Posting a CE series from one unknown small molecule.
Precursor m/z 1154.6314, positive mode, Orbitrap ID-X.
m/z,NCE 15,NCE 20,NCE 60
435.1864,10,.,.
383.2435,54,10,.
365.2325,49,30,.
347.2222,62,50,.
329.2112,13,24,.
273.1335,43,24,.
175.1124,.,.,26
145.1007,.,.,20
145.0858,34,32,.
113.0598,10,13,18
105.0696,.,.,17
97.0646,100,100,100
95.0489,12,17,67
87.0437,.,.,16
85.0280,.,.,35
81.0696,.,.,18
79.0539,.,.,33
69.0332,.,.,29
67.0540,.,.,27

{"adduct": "[M+NH4]+", "fragments": "435.1864 C19H31O11+, 383.2435 C21H35O6+, 365.2325 C21H33O5+, 347.2222 C21H31O4+, 329.2112 C21H29O3+, 105.0696 C8H9+, 87.0437 C4H7O2+, 85.0280 C4H5O2+", "formula": "C55H92O24", "smiles": "COC1CC(OC2CCC3(C)C(=CCC4(O)C3C(O)C(O)C3(C)C(C(C)O)CCC43O)C2)OC(C)C1OC1CC(OC)C(OC2CC(OC)C(OC3OC(C)C(OC4OC(CO)C(O)C(O)C4O)C(OC)C3O)C(C)O2)C(C)O1", "reported_from": "Hoya carnosa"}
